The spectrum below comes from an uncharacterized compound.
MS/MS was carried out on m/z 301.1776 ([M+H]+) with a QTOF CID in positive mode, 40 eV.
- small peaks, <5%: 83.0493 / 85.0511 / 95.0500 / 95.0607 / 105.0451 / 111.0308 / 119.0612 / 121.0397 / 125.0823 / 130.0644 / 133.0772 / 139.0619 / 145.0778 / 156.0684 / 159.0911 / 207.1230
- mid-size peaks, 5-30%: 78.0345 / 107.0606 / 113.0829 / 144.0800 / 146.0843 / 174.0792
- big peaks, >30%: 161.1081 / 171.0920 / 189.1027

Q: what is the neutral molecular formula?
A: C15H20N6O
Q: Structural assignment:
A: CCn1cnnc1NC(=O)C1CN(c2ccccn2)CC1C
